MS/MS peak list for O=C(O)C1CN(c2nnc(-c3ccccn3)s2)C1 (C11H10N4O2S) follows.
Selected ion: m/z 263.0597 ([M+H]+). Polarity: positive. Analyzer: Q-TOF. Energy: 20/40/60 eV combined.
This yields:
78.034 105
79.042 41
104.037 126
105.045 106
122.006 31
136.023 20
162.012 127
191.039 555
219.071 92
263.061 999
